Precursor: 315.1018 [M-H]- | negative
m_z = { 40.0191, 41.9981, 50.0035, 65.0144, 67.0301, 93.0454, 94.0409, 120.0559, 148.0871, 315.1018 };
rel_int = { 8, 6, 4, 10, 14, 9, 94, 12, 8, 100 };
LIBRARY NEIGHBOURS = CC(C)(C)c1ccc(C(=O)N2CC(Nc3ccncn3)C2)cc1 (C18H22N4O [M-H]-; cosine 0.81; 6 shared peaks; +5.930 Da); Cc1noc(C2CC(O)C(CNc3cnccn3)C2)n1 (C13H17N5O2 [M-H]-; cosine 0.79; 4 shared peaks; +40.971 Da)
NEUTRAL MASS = 316.1091
CANDIDATE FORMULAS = C11H22F2N2O2S2 (0.0 ppm), C16H17ClN4O (0.0 ppm), C13H20N2O5S (-0.7 ppm), C10H21FN2O6S (-4.3 ppm); 30 CHNOPSFCl formulas within 5 ppm
FORMULA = C16H17ClN4O
DIAGNOSTIC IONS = 41.9981 = cyanate
SMILES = c1cccc(Cl)c1C(=O)N1CCC(Nc2ccncn2)CC1
INSTRUMENT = Orbitrap ID-X, MSn scans merged into one pseudo-MS2
COLLISION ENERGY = stepped or merged NCE 20/40/45/60
